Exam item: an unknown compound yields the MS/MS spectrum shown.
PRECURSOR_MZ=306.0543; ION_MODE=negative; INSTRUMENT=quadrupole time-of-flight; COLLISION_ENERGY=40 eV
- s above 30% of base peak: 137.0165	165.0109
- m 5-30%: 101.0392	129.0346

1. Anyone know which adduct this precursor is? [M-H]-
2. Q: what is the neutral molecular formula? C15H14ClNO4
3. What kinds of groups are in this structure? carboxylic acid, amide, benzene ring, pyrrolidine, furan, aryl chloride
4. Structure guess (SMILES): Cc1c(C(=O)N2CCC(C(=O)O)C2)oc2ccc(Cl)cc12
